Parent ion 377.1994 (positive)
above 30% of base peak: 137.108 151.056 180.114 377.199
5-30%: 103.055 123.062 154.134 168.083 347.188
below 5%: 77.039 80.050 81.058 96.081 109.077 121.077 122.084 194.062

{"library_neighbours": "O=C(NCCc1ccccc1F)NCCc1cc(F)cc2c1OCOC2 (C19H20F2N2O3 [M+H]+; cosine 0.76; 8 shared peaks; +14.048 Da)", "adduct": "[M+H]+", "candidate_formulas": "C11H24N10O5 (-2.6 ppm), C19H25FN4O3 (+2.8 ppm), C19H25F5N2 (-4.4 ppm), C27H24N2 (-4.9 ppm), C14H23F3N8O (-6.8 ppm); 69 CHNOPSFCl formulas within 10 ppm", "formula": "C19H25FN4O3", "fragments": "347.188 C18H24FN4O2+, 151.056 C9H8FO+, 123.062 C8H8F+", "neutral_losses": "CH2O (formaldehyde) to 347.188", "smiles": "Cc1nn(C)c(C)c1CCNC(=O)NCCc1cc(F)cc2c1OCOC2", "name": "1-[2-(6-fluoro-2,4-dihydro-1,3-benzodioxin-8-yl)ethyl]-3-[2-(1,3,5-trimethyl-1H-pyrazol-4-yl)ethyl]urea", "instrument": "Bruker timsTOF Pro 2", "collision_energy": "20/40/60 eV combined", "ccs": "175.5"}
